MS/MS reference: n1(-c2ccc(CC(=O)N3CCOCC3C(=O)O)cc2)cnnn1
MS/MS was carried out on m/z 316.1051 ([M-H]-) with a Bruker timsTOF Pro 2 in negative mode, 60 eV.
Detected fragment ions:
# m/z;int;label
84.0447;3;C4H6NO-
102.0342;11;C7H4N-
104.0493;2;C7H6N-
128.0373;13;
129.0456;70;
130.0508;100;C5H8NO3-
131.0610;3;
143.0607;3;
157.0419;3;
171.0762;2;
CCS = 185.9
